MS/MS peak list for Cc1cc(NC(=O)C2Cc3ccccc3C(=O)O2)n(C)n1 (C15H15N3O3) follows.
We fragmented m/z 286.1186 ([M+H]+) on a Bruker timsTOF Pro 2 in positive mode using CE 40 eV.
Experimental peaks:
91.0550  16 = C7H7+; 95.0610  11 = C5H7N2+; 103.0550  11 = C8H7+; 110.0724  10 = C5H8N3+; 112.0877  58 = C5H10N3+; 119.0499  30 = C8H7O+; 128.0501  34 = C9H6N+; 131.0498  39 = C9H7O+; 133.0292  19 = C8H5O2+; 138.0671  100 = C6H8N3O+; 240.1136  26 = C14H14N3O+; 258.1246  9 = C14H16N3O2+
CCS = 167.4
